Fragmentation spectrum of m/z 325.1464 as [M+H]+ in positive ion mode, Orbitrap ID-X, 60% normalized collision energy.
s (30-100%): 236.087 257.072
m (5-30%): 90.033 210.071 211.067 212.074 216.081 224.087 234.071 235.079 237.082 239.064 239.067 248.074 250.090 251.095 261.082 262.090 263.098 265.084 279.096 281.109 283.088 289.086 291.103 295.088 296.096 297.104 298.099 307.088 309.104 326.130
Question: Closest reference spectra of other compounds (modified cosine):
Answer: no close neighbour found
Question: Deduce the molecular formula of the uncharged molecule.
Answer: C18H17FN4O
Question: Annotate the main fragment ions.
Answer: 263.098 C17H12FN2+; 257.072 C17H9N2O+; 236.087 C16H11FN+
Question: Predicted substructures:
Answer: amide; secondary amine; benzene ring; pyrrolidine; imidazole; aryl fluoride
Question: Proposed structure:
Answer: NC(=O)c1cccc2[nH]c(-c3ccc(C4CCCN4)cc3F)nc12
